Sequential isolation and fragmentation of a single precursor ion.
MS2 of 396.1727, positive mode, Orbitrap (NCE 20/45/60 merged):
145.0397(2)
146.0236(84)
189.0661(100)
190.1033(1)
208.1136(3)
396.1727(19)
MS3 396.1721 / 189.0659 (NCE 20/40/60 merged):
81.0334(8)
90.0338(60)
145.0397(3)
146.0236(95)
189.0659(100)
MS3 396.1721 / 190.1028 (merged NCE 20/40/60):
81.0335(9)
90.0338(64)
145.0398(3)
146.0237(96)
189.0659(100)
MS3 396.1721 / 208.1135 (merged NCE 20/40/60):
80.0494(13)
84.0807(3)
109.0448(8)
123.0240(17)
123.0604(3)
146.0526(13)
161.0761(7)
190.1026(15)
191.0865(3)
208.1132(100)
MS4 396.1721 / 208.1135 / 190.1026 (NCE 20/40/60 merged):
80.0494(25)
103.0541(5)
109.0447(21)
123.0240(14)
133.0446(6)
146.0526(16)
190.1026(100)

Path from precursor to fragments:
C22H23FN3O3+, minus C12H14FNO gives C10H9N2O2+
C22H23FN3O3+, minus C10H10N2O3 gives C12H13FN+
C22H23FN3O3+, minus C10H8N2O2 gives C12H15FNO+, minus H2O gives C12H13FN+
{"adduct": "[M+H]+", "formula": "C22H22FN3O3", "class": "Organic oxygen compounds > Organooxygen compounds > Carbonyl compounds", "smiles": "O=C(c1ccc(F)cc1)C1CCN(CCn2c(=O)[nH]c3ccccc3c2=O)CC1", "name": "Ketanserin"}
